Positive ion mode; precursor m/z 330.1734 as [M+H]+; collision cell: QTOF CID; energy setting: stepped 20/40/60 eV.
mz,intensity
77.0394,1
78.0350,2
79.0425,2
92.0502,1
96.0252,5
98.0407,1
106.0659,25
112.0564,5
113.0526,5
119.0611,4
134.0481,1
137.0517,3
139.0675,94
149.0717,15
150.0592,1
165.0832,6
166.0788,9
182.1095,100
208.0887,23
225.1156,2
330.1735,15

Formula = C17H20FN5O
Smiles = C1CN(c2ncccc2F)CCN1C(=O)NC(C)c1cccnc1
